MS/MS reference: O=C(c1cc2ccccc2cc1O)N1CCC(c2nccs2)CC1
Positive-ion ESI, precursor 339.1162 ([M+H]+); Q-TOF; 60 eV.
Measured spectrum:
82.0656 4
86.0064 3
89.0390 3
115.0547 100
124.0220 2
126.0376 2
137.0293 2
143.0495 4
152.0532 11
167.0642 4
169.0798 5
171.0443 16
